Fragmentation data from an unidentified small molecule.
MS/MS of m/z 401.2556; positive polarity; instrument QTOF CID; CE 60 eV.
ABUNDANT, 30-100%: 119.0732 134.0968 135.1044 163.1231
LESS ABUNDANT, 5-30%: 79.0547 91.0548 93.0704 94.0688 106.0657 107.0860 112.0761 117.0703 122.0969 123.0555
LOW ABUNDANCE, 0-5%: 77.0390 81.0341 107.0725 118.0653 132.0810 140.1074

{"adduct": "[M+H]+", "formula": "C22H32N4O3", "smiles": "O(CC)C1(c2nc(C3CCCO3)no2)CCN(Cc2cccc(C(C)C)n2)CC1"}
